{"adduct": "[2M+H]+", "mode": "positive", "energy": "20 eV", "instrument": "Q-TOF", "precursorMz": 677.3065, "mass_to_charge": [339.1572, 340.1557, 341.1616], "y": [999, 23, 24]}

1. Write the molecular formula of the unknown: C17H18N6O2
2. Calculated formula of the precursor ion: C34H37N12O4+
